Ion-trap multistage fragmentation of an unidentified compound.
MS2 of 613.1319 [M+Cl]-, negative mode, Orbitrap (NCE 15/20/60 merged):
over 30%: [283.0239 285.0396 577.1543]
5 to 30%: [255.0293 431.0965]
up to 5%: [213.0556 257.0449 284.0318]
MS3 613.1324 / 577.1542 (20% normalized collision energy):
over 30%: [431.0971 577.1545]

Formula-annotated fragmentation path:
C27H30ClO14-, minus ClH gives C27H29O14-
Which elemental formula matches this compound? C27H30O14. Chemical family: Phenylpropanoids and polyketides > Flavonoids > Flavonoid glycosides. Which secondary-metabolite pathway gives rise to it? Shikimates and Phenylpropanoids; Flavonoids. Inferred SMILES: CC1OC(Oc2cc(O)c3c(=O)c(OC4OC(C)C(O)C(O)C4O)c(-c4ccc(O)cc4)oc3c2)C(O)C(O)C1O. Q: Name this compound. Kaempferitrin. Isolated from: Arabidopsis thaliana, Chenopodiastrum murale, Justicia spicigera, among others.
